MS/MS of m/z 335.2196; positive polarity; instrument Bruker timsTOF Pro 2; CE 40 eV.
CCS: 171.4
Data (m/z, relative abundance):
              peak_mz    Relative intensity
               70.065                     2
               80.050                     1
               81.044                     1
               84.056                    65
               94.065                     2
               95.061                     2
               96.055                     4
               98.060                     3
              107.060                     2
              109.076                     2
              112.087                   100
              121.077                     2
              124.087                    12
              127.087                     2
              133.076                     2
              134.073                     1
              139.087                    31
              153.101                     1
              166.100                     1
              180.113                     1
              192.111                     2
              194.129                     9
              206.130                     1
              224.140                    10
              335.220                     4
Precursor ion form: [M+H]+
Which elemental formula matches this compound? C16H26N6O2
Candidate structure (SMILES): n1(CC)nnc(C)c1CNC1CCOC1c1cnn(CCOC)c1
